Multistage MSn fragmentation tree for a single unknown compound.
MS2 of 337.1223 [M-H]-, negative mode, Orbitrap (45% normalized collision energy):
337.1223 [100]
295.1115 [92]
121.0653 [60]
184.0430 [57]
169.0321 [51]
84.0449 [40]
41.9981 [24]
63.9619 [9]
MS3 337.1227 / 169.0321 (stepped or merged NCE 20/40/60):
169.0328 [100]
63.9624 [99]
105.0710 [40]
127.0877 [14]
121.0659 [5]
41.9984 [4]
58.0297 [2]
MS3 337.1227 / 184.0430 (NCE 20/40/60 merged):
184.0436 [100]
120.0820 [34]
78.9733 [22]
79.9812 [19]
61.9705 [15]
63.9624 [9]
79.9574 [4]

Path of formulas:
C16H21N2O4S-, minus C8H12N2O2 gives C8H9O2S-
C16H21N2O4S-, minus C8H11NO2 gives C8H10NO2S-
Question: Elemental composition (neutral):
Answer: C16H22N2O4S
Question: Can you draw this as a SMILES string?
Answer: CC(=O)N1CCCC(C(=O)NS(=O)(=O)c2ccc(C)c(C)c2)C1
